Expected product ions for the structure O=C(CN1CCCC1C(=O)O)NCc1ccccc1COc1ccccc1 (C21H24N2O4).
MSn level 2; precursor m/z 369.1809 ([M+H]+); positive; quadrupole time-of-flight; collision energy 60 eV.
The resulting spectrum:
```text
70.065 [0.51] [C4H8N+]
77.039 [0.03] [C6H5+]
82.065 [0.16] [C5H8N+]
84.081 [0.08] [C5H10N+]
91.054 [0.04] [C7H7+]
93.070 [0.03] [C7H9+]
100.076 [1.00] [C5H10NO+]
105.070 [0.13] [C8H9+]
118.065 [0.15] [C8H8N+]
120.081 [0.04] [C8H10N+]
128.071 [0.29] [C6H10NO2+]
132.081 [0.06] [C9H10N+]
141.070 [0.06]
146.060 [0.04] [C9H8NO+]
178.078 [0.04] [C14H10+]
179.085 [0.02] [C14H11+]
```
Ion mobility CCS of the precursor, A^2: 184.8
